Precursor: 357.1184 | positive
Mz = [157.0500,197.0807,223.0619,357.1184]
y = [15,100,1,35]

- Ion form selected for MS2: [M+Na]+
- Neutral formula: C16H14N8O
- Main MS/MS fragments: 197.0807 C9H10N4Na+
- Candidate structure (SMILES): O=C(NCc1nncn1-c1ccccc1)Nc1nc2ccccn2n1
- Name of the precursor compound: 3-[(4-phenyl-4H-1,2,4-triazol-3-yl)methyl]-1-{[1,2,4]triazolo[1,5-a]pyridin-2-yl}urea
- Instrument: Bruker timsTOF Pro 2
- CE: 20 eV
- CCS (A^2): 186.7
